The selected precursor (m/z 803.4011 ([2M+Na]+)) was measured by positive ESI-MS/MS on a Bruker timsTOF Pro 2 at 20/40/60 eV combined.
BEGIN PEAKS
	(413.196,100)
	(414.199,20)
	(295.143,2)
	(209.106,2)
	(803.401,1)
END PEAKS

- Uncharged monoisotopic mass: 390.2056
- MolecularFormula: C23H26N4O2
- Deduce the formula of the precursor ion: C46H52N8NaO4+
- Annotated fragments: 413.196 C23H26N4NaO2+
- Structure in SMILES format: Cc1ccc(CC2CN(C(=O)NCC(C)c3nc(-c4ccccc4)no3)C2)cc1
